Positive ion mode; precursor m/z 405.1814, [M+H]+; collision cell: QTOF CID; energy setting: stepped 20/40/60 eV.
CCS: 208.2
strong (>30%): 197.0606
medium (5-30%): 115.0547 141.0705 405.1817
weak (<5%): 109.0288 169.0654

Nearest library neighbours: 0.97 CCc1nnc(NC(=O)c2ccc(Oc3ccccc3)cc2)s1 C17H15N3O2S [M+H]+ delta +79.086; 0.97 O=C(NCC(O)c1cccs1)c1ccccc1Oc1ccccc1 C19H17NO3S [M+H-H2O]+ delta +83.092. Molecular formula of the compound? C24H24N2O4. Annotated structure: Cc1occc1C(=O)NC1CCN(C(=O)c2ccc(Oc3ccccc3)cc2)CC1.
